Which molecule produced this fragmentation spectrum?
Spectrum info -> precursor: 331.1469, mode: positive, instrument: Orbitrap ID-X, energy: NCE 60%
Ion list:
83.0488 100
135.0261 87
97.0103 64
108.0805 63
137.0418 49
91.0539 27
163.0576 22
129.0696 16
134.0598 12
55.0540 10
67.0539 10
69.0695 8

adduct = [M+H]+
formula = C18H22N2O2S
smiles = Cc1ccccc1NC(=O)NCC1(c2cccs2)CCOCC1
